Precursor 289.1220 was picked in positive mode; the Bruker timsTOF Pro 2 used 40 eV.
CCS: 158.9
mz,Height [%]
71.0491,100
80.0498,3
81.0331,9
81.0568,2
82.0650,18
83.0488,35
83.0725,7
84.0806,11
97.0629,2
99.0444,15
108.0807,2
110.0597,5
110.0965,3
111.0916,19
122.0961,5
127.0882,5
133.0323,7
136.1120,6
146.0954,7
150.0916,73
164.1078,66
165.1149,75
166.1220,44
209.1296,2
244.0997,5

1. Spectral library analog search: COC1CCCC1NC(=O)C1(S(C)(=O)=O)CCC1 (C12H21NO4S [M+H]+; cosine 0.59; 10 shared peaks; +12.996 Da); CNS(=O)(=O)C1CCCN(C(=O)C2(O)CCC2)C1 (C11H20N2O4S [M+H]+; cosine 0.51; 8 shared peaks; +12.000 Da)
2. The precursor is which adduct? [M+H]+
3. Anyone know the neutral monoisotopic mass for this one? 288.1144
4. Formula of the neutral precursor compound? C12H20N2O4S
5. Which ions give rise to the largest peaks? 166.1220 C10H16NO+, 165.1149 C10H15NO+, 164.1078 C10H14NO+, 83.0488 C5H7O+, 71.0491 C4H7O+
6. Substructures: amide; sulfone; pyrrolidine
7. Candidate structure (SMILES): CC1(C(N)=O)CCN(C(=O)C2(S(C)(=O)=O)CCC2)C1
